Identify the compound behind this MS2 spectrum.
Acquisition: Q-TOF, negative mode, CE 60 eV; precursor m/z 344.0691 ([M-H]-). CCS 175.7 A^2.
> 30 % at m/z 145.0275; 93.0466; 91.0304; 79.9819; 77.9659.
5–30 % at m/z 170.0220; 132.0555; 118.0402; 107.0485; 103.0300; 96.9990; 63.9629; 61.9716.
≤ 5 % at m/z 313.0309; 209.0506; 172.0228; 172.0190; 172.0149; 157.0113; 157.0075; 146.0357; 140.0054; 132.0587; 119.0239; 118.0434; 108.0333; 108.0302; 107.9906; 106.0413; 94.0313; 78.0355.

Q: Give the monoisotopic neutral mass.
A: 345.0759
Q: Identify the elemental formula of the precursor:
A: C14H13F3N3O2S-
Q: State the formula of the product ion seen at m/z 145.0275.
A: C7H4F3-
Q: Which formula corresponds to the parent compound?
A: C14H14F3N3O2S
Q: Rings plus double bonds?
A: 8
Q: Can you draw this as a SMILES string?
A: CC(Nc1ncccc1S(N)(=O)=O)c1ccc(C(F)(F)F)cc1
